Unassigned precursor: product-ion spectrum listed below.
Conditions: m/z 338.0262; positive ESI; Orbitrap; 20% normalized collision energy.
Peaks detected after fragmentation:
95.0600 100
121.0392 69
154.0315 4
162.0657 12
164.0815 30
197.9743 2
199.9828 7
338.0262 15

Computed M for [M+H]+: 338.0262 - 1.0073 = 337.0189
Tolerance 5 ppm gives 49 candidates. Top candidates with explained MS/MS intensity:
C13H11N3O4S2 -0.5 ppm, 99%
C8H12ClN7O2S2 +2.0 ppm, 99%
C12H9FN5O2PS -2.8 ppm, 99%
C10H12FN3O5S2 -3.9 ppm, 99%
Result: C13H11N3O4S2 (-0.5 ppm, RDBE 10). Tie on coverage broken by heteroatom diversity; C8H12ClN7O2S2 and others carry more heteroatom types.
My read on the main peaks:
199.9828 C7H6NO2S2+, loss of C6H6N2O2
164.0815 C8H10N3O+, loss of C5H2O3S2
162.0657 C8H8N3O+, loss of C5H4O3S2
154.0315 C7H8NOS+, loss of C6H4N2O3S
121.0392 C6H5N2O+, loss of C7H7NO3S2
95.0600 C5H7N2+, loss of C8H5NO4S2
Substructures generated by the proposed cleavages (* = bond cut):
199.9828 *C1=C(*)N(C)S(=O)(=O)c2ccsc21
121.0392 *C(=O)Nc1ccccn1
95.0600 *Nc1ccccn1
Identified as tenoxicam (C13H11N3O4S2); SMILES: CN1C(C(=O)Nc2ccccn2)=C(O)c2sccc2S1(=O)=O
